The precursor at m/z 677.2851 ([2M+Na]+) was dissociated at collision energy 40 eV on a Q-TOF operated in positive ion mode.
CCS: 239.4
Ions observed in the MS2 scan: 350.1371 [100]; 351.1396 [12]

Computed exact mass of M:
327.1471
Formula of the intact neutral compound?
C19H21NO4
Label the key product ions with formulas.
350.1371 C19H21NNaO4+
Q: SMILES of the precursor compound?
Cc1ccccc1C1CC1C(=O)N(C)Cc1cc(C(=O)O)c(C)o1
Identity:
2-methyl-5-({N-methyl-1-[2-(2-methylphenyl)cyclopropyl]formamido}methyl)furan-3-carboxylic acid
